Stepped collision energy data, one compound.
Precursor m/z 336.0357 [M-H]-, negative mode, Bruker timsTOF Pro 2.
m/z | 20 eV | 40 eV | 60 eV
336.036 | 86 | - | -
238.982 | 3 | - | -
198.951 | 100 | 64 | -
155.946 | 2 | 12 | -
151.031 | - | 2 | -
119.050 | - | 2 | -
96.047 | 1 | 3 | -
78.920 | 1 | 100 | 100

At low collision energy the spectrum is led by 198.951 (C6H4BrN2O-); at high energy, 78.920 (Br-) takes over.
Q: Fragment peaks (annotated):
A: 198.951 C6H4BrN2O-; 155.946 C5H3BrN-; 78.920 Br-
Q: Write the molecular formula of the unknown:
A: C14H16BrN3O2
Q: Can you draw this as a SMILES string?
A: Cc1noc(C)c1C(C)(C)NC(=O)c1cncc(Br)c1
